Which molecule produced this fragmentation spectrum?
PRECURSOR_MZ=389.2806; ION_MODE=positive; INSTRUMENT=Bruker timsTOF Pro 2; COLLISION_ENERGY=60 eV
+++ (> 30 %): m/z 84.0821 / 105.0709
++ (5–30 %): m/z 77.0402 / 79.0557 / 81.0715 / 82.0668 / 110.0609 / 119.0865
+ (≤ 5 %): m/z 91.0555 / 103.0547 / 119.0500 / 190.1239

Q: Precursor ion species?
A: [M+H]+
Q: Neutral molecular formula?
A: C23H36N2O3
Q: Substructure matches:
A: urea, benzene ring, piperidine
Q: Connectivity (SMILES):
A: Cc1ccc(C(C)(C)CNC(=O)N2CCC(OCC3CCCCO3)CC2)cc1
